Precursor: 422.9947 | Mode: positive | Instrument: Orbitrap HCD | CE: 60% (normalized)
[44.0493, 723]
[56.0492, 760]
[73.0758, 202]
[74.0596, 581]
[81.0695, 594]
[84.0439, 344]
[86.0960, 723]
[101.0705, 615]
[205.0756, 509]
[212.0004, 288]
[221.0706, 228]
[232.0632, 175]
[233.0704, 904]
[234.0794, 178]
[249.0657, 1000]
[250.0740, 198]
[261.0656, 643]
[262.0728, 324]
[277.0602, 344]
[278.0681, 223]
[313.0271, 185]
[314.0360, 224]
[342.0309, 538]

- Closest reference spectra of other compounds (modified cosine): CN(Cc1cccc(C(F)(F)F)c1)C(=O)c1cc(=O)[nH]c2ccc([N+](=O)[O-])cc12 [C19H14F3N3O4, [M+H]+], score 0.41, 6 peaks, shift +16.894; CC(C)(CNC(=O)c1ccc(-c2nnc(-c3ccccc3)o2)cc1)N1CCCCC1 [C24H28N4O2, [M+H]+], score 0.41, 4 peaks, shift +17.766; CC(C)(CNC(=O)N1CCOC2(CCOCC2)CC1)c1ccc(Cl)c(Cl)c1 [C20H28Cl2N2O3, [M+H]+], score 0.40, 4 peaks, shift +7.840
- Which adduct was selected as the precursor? [M+H]+
- Theoretical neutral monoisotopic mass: 421.9879
- Neutral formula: C16H10N2O8S2
- For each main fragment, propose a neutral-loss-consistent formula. 342.0309 C16H10N2O5S+, 262.0728 C16H10N2O2+, 261.0656 C16H9N2O2+, 233.0704 C15H9N2O+, 212.0004 C8H6NO4S+
- Structure, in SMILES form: O=C1C(c2[nH]c3ccc(S(=O)(=O)O)cc3c2O)=Nc2ccc(S(=O)(=O)O)cc21
- Identify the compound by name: Indigotindisulfonic acid
